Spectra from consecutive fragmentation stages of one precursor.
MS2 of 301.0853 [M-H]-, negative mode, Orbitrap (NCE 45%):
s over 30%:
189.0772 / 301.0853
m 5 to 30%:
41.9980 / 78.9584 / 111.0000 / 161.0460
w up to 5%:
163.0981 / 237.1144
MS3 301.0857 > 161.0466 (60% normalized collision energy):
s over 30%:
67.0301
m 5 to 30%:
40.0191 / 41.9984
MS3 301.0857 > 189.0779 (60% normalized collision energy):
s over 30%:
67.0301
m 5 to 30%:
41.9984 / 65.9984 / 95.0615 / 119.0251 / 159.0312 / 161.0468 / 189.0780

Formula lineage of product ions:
C15H14ClN4O- -(C8H9Cl)-> C7H5N4O-
C15H14ClN4O- -(C6H5Cl)-> C9H9N4O-
- Give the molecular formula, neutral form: C15H15ClN4O
- State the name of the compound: 3-CHLORO-N-[2-(PYRROLIDIN-1-YL)PYRIMIDIN-5-YL]BENZAMIDE
- Which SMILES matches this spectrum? O=C(Nc1cnc(N2CCCC2)nc1)c1cccc(Cl)c1
